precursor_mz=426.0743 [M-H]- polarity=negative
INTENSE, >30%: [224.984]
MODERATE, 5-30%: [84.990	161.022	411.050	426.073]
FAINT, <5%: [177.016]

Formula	C18H16F3N3O4S
Fragments	411.050 C17H12F3N3O4S-, 224.984 C7H4F3O3S-, 161.022 C7H4F3O-, 84.990 CF3O-
Smiles	Cc1c(NS(=O)(=O)c2ccc(OC(F)(F)F)cc2)c(=O)n(-c2ccccc2)n1C
Instrument	Bruker timsTOF Pro 2
Collision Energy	stepped 20/40/60 eV
Ccs	194.5
